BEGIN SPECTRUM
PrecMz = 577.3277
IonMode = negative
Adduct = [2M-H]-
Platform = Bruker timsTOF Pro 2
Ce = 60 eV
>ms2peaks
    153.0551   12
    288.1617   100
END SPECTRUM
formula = C17H23NO3
fragments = 288.1617 C17H22NO3-, 153.0551 C8H9O3-
smiles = CC(c1ccccc1)N(C)C(=O)C1CCC(C(=O)O)CC1
name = (1r,4r)-4-[methyl(1-phenylethyl)carbamoyl]cyclohexane-1-carboxylic acid
